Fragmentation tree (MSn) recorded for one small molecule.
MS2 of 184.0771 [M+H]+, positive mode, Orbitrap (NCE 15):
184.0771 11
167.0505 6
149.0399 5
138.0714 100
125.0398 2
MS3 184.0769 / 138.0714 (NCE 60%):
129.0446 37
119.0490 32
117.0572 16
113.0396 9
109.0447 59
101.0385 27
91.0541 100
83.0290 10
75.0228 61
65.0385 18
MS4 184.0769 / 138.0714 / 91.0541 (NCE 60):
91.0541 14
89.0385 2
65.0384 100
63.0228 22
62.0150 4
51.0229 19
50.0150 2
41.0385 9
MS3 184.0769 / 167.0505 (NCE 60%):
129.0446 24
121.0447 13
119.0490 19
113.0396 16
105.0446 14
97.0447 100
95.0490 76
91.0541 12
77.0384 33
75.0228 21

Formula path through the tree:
C9H11FNO2+, minus CH2O2 gives C8H9FN+, minus CH2FN gives C7H7+
C9H11FNO2+, minus H3N gives C9H8FO2+
FORMULA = C9H10FNO2
SMILES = NC(Cc1ccc(F)cc1)C(=O)O
NAME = p-FLUOROPHENYLALANINE
